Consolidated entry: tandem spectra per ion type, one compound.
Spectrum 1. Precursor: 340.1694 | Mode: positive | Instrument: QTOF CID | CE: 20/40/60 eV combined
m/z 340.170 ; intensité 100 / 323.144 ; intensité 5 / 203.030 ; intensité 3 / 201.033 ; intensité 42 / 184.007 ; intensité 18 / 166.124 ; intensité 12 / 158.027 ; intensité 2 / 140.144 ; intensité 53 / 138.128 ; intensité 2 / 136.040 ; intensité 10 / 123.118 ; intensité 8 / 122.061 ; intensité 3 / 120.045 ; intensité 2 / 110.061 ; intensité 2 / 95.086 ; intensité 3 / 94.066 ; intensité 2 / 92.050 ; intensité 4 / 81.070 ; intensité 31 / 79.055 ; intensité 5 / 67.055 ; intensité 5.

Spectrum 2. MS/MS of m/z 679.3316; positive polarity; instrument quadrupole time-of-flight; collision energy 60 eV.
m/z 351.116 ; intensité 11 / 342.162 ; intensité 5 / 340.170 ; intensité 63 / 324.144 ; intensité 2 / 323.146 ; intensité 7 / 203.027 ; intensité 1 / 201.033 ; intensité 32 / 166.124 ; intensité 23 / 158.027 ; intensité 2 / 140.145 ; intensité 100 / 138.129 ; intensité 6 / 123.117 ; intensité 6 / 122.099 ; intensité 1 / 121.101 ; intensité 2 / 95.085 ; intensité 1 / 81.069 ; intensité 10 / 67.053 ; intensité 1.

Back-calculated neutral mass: 339.1621 from 340.1694 as [M+H]+, 339.1622 from 679.3316 as [2M+H]+.
Top-ranked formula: C16H25N3O3S. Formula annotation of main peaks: from the [M+H]+ precursor, 184.007 C7H6NO3S+, 166.124 C10H16NO+, 140.144 C9H18N+, 123.118 C9H15+, 81.070 C6H9+. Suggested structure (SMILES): Cc1[nH]c(C(=O)N2CCCC2C2CCCC2)c(C)c1S(N)(=O)=O.
